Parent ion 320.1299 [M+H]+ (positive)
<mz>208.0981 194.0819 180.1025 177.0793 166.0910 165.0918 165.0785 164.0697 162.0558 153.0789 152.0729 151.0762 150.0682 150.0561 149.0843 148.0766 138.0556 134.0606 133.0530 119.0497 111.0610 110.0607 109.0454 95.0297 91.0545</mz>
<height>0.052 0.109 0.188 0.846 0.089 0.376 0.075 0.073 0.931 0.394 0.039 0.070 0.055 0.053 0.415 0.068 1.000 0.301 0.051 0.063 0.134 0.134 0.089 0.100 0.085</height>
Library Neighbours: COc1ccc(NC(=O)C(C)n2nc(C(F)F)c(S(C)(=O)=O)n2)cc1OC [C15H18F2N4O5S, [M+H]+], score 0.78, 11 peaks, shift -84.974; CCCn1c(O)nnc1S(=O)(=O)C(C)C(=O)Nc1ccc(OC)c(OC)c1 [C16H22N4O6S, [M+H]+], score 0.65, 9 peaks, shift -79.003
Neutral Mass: 319.1220
Candidate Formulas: C12H21F4NO2S (-0.9 ppm), C14H19F2NO5 (-1.6 ppm), C17H18FNO4 (+2.0 ppm); 45 CHNOPSFCl formulas within 10 ppm
Formula: C17H18FNO4
Precursor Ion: C17H19FNO4+
Fragments: 153.0789 C8H11NO2+; 111.0610 C7H8F+; 95.0297 C6H4F+
Groups: amide; methoxy; benzene ring; aryl fluoride
Smiles: c1cc(F)ccc1OC(C)C(=O)Nc1ccc(OC)c(OC)c1
Instrument: Bruker timsTOF Pro 2
Collision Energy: 40 eV
Ccs: 178.6
